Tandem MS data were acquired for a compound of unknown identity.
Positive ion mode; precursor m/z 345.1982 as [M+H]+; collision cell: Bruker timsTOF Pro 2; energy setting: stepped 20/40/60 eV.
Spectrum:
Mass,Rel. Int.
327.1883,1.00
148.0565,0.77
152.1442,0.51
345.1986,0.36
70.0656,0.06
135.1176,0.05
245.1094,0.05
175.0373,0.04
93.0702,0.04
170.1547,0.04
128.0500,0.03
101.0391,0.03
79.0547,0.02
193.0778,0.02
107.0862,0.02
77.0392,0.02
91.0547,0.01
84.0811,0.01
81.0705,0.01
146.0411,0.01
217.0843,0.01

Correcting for [M+H]+, the parent compound comes out at 345.1982 - 1.0073 = 344.1909 Da.
Neutral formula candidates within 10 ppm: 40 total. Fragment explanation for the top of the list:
C11H27F2N6O2P +2.3 ppm, 89%
C20H25FN2O2 +2.7 ppm, 98%
C10H23F3N8O2 +3.8 ppm, 62%
C13H22F2N8O +7.1 ppm, 60%
C15H23F3N6 -7.9 ppm, 56%
Note: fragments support C20H25FN2O2 best. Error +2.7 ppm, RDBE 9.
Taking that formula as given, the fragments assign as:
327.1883 C20H24FN2O+, loss of water (H2O)
245.1094 C14H14FN2O+, loss of C6H12O
170.1547 C10H20NO+, loss of C10H6FNO
152.1442 C10H18N+, loss of C10H8FNO2
148.0565 C9H7FN+, loss of C11H19NO2
93.0702 C7H9+, loss of C13H17FN2O2
70.0656 C4H8N+, loss of C16H18FNO2; pyrrolinium (proline/pyrrolidine immonium)
Substructures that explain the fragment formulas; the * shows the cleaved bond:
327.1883 *C1CCCCC1C1CCCN1C(=O)Cc1c[nH]c2cc(F)ccc12
245.1094 *C1CCCN1C(=O)Cc1c[nH]c2cc(F)ccc12
170.1547 *N1CCCC1C1CCCCC1O
152.1442 *C1CCCCC1C1CCCN1*
Formula C20H25FN2O2 - structure O=C(Cc1c[nH]c2cc(F)ccc12)N1CCCC1C1CCCCC1O.
